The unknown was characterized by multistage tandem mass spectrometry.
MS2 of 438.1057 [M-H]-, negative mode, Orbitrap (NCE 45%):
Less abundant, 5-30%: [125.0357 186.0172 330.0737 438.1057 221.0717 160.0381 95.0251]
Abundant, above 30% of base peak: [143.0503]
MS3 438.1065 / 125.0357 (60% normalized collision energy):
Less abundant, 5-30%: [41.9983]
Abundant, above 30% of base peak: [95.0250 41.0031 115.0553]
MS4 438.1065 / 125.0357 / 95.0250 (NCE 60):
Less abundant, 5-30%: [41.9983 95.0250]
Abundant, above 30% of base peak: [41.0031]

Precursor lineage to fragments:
C23H15F3N3O3-, minus C18H10F3NO gives C5H5N2O2-, minus CH2O gives C4H3N2O-
{"formula": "C23H16F3N3O3", "smiles": "O=C(Nc1cccc(C(F)(F)F)c1)c1cccc2cc(Oc3cc(CO)ncn3)ccc12"}
